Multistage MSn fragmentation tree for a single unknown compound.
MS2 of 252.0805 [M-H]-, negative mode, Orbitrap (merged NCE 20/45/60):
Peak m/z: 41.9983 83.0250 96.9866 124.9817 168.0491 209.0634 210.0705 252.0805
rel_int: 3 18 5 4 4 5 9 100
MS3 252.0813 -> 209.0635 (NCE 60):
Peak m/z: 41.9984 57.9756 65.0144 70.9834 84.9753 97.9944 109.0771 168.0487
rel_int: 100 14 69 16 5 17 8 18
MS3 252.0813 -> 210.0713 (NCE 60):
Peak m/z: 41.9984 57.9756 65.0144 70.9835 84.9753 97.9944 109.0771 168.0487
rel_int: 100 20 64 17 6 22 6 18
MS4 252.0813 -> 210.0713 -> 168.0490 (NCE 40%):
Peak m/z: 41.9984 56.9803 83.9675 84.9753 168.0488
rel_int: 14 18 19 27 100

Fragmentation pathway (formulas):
C11H14N3O2S- -(C2H2O)-> C9H12N3OS- -(CH2N2)-> C8H10NOS-
Which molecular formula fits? C11H15N3O2S
Structure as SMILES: CC(=O)Nc1nc(C(=O)N2CCCCC2)cs1
